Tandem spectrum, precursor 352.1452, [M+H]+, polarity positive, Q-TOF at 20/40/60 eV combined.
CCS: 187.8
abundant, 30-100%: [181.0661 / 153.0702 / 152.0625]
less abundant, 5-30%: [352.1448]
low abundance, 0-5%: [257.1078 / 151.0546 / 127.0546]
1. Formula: C23H17N3O
2. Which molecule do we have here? N,N-bis(pyridin-2-yl)-[1,1'-biphenyl]-4-carboxamide
3. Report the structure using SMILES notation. O=C(c1ccc(-c2ccccc2)cc1)N(c1ccccn1)c1ccccn1
